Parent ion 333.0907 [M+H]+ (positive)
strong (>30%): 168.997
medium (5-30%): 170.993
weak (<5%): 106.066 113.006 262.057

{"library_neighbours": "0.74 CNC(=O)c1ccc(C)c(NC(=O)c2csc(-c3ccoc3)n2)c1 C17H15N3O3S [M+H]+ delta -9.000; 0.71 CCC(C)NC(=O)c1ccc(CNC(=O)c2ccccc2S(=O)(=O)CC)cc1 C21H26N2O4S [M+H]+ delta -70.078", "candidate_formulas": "C10H15F3N2O7 (+0.9 ppm), C16H16N2O4S (+1.0 ppm), C11H14ClF5N4 (+2.1 ppm), C9H10F6N6O (+4.2 ppm); 86 CHNOPSFCl formulas within 10 ppm", "formula": "C16H16N2O4S", "fragments": "168.997 C7H5O3S+", "smiles": "C(CN(C(=O)c1ccc(C(=O)OC)s1)c1ccccc1)C(N)=O", "instrument": "Bruker timsTOF Pro 2", "collision_energy": "40 eV", "ccs": "175.3"}
